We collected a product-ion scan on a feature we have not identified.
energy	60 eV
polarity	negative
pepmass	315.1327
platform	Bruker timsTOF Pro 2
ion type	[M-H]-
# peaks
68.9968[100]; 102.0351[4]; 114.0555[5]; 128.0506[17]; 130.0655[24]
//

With [M-H]- as the ion type, we get M = 315.1327 + 1.0073 = 316.1400.
Taking C15H19F3N2O2 from the 43 candidates at 10 ppm (+0.4 ppm error, RDBE 6).
Annotated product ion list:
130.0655 C9H8N-, loss of C6H10F3NO2
128.0506 C9H6N-, loss of C6H12F3NO2
114.0555 C5H8NO2-, loss of C10H10F3N
68.9968 CF3-, loss of C14H18N2O2
Answer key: 3-[(2R)-1-hydroxybutan-2-yl]-1-[1-(trifluoromethyl)-2,3-dihydro-1H-inden-1-yl]urea (C15H19F3N2O2); SMILES CCC(CO)NC(=O)NC1(C(F)(F)F)CCc2ccccc21
